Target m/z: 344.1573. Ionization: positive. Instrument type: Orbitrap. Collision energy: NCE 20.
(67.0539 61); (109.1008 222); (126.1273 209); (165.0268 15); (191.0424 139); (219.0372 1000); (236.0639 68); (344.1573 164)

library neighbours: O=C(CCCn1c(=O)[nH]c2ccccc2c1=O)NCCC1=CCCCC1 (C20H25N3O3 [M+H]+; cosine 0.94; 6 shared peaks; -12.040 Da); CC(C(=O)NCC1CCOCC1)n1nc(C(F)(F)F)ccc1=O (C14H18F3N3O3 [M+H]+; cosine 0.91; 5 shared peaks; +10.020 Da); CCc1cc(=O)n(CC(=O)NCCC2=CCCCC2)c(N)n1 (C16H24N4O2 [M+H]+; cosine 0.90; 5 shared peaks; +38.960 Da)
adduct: [M+H]+
formula: C16H20F3N3O2
smiles: CC(C(=O)NCCC1=CCCCC1)n1nc(C(F)(F)F)ccc1=O
